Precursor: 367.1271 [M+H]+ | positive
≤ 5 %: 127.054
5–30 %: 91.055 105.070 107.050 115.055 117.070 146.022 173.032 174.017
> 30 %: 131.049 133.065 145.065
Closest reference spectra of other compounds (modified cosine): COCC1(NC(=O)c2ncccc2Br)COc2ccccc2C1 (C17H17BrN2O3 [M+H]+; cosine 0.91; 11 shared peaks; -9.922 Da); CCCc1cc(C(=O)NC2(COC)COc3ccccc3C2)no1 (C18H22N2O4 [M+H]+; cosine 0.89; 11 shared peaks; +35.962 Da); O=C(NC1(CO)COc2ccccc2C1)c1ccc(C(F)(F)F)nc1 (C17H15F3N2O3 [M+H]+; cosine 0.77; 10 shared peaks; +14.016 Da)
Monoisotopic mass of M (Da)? 366.1191
Molecular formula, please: C18H17F3N2O3
m/z 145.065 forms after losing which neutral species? C8H9F3N2O2
What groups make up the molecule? amide, methoxy, benzene ring, pyridine, trifluoromethyl
Suggested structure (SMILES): COCC1(NC(=O)c2cccc(C(F)(F)F)n2)COc2ccccc2C1
Instrument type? Bruker timsTOF Pro 2
Which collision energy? 40 eV
CCS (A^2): 175.6
